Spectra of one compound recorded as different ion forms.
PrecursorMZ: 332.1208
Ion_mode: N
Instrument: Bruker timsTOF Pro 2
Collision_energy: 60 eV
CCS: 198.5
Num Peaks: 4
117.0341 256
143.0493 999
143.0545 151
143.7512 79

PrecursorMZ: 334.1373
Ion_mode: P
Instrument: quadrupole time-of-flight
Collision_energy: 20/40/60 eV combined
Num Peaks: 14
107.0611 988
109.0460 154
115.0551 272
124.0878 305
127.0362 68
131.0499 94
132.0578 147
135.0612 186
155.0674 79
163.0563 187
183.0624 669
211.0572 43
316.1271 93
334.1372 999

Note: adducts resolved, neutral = 333.1281 from 332.1208 as [M-H]-; 333.1300 from 334.1373 as [M+H]+.
Molecular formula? C17H17F2N3O2
Key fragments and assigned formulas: from the [M-H]- precursor, 143.0545 C7H7F2N-; 143.0493 C10H7O-; 117.0341 C8H5O-
Top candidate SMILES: CC(NC(=O)C1Cc2ccccc2OC1C(F)F)c1cnccn1
